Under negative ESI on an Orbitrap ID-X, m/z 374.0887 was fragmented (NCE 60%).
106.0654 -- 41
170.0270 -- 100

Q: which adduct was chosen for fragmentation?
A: [M+Cl]-
Q: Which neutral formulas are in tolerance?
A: C16H16F3N3O2 (-0.5 ppm), C15H27Cl2NOS (+0.8 ppm), C10H18FN5O7 (+0.8 ppm), C14H27ClNO2PS (+1.3 ppm); 32 CHNOPSFCl formulas within 5 ppm
Q: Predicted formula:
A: C16H16F3N3O2
Q: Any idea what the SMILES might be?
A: Cc1cc(C(=O)NC2CN(c3cc(C(F)(F)F)ccn3)C2)c(C)o1
